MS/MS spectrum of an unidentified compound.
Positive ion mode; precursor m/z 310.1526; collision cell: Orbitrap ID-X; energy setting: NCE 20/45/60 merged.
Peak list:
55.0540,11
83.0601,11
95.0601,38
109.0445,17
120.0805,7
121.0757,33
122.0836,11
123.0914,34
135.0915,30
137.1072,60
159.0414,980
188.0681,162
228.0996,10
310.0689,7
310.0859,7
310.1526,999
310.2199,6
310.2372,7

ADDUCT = [M+H]+
NEUTRAL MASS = 309.1453
PRECURSOR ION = C16H19F3N3+
FORMULA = C16H18F3N3
GROUPS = tertiary amine, benzene ring, pyrazole, trifluoromethyl
SMILES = Cc1cnn(CC2CN(Cc3ccc(C(F)(F)F)cc3)C2)c1
